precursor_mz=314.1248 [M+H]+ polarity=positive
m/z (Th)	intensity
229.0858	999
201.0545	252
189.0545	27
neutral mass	313.1175
formula	C15H15N5O3
fragments	229.0858 C14H13O3+; 201.0545 C12H9O3+
smiles	CCOC(=O)c1ccc(-c2ccc(CNc3nn[nH]n3)o2)cc1
instrument	Orbitrap ID-X
collision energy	30% (normalized)
